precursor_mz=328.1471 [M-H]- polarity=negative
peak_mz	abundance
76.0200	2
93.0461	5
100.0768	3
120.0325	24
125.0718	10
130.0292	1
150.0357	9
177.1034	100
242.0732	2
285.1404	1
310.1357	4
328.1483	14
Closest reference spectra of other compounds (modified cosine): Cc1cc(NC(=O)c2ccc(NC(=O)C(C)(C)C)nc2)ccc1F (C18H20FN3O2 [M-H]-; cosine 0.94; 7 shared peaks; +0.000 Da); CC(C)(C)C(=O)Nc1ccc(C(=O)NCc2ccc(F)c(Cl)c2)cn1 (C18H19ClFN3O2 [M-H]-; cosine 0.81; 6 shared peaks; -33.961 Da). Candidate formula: C18H20FN3O2. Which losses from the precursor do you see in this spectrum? H2O (water) to 310.1357. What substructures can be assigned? amide, benzene ring, pyridine, aryl fluoride. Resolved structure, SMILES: Cc1ccc(F)cc1NC(=O)c1ccc(NC(=O)C(C)(C)C)nc1. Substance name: 6-(2,2-dimethylpropanamido)-N-(5-fluoro-2-methylphenyl)pyridine-3-carboxamide. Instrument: Bruker timsTOF Pro 2. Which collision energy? 40 eV. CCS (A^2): 189.3.
